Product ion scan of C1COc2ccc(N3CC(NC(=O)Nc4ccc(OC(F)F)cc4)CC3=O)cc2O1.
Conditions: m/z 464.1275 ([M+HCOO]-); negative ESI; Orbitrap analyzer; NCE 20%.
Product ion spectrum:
large (above 30% of base peak): m/z 201.0471, 41.9980 [CNO-]
medium (5-30%): m/z 158.0415, 418.1213 [C20H18F2N3O5-]
small (below 5%): m/z 216.0654
